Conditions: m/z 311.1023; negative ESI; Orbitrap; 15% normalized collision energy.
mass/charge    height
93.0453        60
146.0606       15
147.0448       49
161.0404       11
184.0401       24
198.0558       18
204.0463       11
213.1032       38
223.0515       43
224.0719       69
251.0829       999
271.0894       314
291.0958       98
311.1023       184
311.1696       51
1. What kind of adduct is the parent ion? [M-H]-
2. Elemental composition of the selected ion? C15H14F3N2O2-
3. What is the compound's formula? C15H15F3N2O2
4. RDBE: 8
5. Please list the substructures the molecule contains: amide, nitrile, benzene ring, trifluoromethyl
6. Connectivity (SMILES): N#CCCCNC(=O)C1Cc2ccccc2OC1C(F)(F)F
